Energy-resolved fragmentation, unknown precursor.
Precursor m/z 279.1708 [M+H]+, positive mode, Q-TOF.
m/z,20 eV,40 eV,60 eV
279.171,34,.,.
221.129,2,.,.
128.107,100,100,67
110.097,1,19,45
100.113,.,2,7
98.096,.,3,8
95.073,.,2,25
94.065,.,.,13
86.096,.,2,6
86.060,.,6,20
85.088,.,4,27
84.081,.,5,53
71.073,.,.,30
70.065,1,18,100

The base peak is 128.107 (C7H14NO+) when the collision energy is low and 70.065 (C4H8N+) when it is high.
- Annotate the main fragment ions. 128.107 C7H14NO+; 110.097 C7H12N+; 95.073 C6H9N+; 94.065 C6H8N+; 86.060 C4H8NO+; 85.088 C5H11N+; 84.081 C5H10N+; 71.073 C4H9N+
- Elemental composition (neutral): C15H22N2O3
- Annotated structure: COc1cccc(NC(=O)CN2CC(C)OC(C)C2)c1
